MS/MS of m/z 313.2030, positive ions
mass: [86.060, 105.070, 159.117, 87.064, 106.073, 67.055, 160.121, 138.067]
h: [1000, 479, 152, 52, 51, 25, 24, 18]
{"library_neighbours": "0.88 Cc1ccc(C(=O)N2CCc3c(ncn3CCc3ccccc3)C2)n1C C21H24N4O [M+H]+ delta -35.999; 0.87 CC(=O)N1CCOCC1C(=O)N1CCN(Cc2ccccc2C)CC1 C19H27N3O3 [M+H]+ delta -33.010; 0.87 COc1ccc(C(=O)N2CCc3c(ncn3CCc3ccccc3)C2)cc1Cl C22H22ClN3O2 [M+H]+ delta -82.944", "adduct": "[M+H]+", "candidate_formulas": "C10H26ClFN8 (+1.4 ppm), C15H25FN4O2 (-1.4 ppm), C18H24N4O (+2.3 ppm), C11H21FN10 (+7.2 ppm), C15H30F2O2S (+7.3 ppm); 20 CHNOPSFCl formulas within 10 ppm", "formula": "C18H24N4O", "fragments": "159.117 C12H15+, 105.070 C8H9+, 86.060 C4H8NO+", "smiles": "Cc1cccc(C2(NC(=O)CCCn3cncn3)CCCC2)c1", "instrument": "Bruker timsTOF Pro 2", "collision_energy": "40 eV", "ccs": "170.3"}
